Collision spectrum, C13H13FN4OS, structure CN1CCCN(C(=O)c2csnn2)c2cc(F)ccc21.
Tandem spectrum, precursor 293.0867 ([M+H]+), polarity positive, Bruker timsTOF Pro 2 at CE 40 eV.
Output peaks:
**high, > 30 %** 84.975	137.051	151.067	166.091	175.067	176.075	180.106	189.083	203.099	217.077	231.093	232.100
**mid, 5–30 %** 138.059	148.056	153.083	162.071	163.068	164.075	165.082	189.049
